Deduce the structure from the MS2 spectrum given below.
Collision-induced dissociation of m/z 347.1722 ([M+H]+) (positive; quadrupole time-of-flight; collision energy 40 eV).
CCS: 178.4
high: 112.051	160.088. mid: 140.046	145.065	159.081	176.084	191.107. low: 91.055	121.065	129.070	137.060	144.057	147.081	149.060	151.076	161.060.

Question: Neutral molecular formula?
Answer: C17H22N4O4
Question: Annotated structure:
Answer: COc1ccc(C2CCCN2C(=O)Cn2cnn(C)c2=O)cc1OC
